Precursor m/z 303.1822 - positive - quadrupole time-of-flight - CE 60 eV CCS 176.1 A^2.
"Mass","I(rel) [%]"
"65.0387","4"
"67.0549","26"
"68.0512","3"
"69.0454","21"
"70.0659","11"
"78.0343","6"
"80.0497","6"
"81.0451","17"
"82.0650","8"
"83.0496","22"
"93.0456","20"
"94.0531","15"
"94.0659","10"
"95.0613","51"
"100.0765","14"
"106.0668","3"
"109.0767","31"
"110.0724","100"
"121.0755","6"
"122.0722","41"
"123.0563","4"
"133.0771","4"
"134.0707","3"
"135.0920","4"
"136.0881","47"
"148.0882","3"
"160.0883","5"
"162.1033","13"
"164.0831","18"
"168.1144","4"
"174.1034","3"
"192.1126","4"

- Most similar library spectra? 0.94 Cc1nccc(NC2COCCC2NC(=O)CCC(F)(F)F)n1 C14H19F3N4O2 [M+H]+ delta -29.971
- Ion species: [M+H]+
- Molecular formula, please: C16H22N4O2
- Functional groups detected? amide; pyrimidine
- Inferred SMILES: Cc1nccc(NC2COCCC2NC(=O)C2CC=CC2)n1
